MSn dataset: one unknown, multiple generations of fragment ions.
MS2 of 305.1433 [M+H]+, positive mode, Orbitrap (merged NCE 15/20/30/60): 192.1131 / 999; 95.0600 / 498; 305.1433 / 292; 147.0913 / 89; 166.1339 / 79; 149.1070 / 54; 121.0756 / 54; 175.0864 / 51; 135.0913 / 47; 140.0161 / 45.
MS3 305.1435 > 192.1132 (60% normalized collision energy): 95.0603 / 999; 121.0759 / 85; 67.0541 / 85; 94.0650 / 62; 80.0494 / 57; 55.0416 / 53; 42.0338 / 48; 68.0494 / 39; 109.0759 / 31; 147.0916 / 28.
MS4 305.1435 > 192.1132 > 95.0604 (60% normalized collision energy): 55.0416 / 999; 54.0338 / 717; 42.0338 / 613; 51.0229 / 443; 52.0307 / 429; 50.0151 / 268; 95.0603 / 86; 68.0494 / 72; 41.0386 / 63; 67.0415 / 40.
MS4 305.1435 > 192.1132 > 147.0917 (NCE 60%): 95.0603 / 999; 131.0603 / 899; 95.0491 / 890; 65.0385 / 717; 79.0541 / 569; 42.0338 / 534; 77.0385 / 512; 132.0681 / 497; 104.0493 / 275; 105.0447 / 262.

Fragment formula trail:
C15H21N4OS+ -(C5H7NS)-> C10H14N3O+ -(C5H7NO)-> C5H7N2+
C15H21N4OS+ -(C5H7NS)-> C10H14N3O+ -(CH3NO)-> C9H11N2+
{"formula": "C15H20N4OS", "smiles": "Cc1cscc1NC(=O)N1CCCC(c2ccn(C)n2)C1"}
